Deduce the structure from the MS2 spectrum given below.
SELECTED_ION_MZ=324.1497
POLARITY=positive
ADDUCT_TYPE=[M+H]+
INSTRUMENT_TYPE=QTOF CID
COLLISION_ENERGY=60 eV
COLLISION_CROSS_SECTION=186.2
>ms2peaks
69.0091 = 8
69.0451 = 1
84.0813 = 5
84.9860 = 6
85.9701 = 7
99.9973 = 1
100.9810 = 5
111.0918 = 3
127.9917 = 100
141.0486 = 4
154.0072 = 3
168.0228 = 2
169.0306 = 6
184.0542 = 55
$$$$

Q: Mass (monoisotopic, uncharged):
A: 323.1416
Q: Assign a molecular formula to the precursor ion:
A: C14H22N5O2S+
Q: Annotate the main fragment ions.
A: 184.0542 C7H10N3OS+; 154.0072 C5H4N3OS+; 141.0486 C6H9N2S+; 127.9917 C3H2N3OS+; 84.9860 C2HN2S+; 84.0813 C5H10N+; 69.0091 C2HN2O+
Q: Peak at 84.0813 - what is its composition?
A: C5H10N+
Q: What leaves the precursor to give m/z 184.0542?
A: C7H12N2O
Q: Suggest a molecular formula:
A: C14H21N5O2S
Q: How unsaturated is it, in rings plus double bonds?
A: 7
Q: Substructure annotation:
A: lactam, urea
Q: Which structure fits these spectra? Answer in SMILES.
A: CC(C)(C)c1nnc(NC(=O)N2CC(=O)N(CC3CC3)C2)s1
Q: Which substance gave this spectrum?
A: N-(5-tert-butyl-1,3,4-thiadiazol-2-yl)-3-(cyclopropylmethyl)-4-oxoimidazolidine-1-carboxamide
